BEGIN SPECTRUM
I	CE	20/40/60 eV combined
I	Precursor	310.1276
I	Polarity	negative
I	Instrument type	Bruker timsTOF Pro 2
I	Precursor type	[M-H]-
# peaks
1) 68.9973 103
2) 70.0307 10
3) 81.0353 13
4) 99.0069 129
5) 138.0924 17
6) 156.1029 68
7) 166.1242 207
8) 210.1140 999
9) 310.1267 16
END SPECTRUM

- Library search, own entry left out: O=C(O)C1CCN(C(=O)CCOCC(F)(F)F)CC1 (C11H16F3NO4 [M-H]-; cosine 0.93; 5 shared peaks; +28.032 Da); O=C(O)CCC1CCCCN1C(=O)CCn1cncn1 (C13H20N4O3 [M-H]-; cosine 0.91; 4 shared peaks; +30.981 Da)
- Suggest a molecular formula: C13H20F3NO4
- Label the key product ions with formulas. 210.1140 C11H16NO3-; 166.1242 C10H16NO-; 156.1029 C8H14NO2-; 99.0069 C2H2F3O-; 68.9973 C3HO2-
- Functional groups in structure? carboxylic acid; amide; piperidine; trifluoromethyl
- Inferred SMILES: O=C(O)CCC1CCCCN1C(=O)CCOCC(F)(F)F
